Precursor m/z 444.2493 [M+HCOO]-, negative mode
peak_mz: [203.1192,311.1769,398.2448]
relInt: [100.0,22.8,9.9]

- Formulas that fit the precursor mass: C23H33N3O3 (-2.7 ppm), C16H33N9OS (-4.5 ppm), C22H38ClNO3 (-7.3 ppm), C21H30FN7 (-9.0 ppm); 44 CHNOPSFCl formulas within 10 ppm
- Formula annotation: C23H33N3O3
- Key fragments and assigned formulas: 398.2448 C23H32N3O3-, 311.1769 C19H23N2O2-, 203.1192 C12H15N2O-
- Report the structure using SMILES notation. O=C(NC1CCN(C(=O)CC2(N3CCOCC3)CCCC2)CC1)c1ccccc1
- Instrument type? Bruker timsTOF Pro 2
- Which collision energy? 40 eV
- CCS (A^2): 213.1
